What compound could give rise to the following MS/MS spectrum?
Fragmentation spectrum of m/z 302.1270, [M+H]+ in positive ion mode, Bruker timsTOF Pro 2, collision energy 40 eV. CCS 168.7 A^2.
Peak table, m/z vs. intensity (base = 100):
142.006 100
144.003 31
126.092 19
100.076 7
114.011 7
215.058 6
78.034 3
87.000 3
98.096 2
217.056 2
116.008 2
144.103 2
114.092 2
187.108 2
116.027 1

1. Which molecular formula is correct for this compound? C13H20ClN3O3
2. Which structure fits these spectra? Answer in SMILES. Cn1cc(Cl)cc1C(=O)NCC(O)CN1CCOCC1
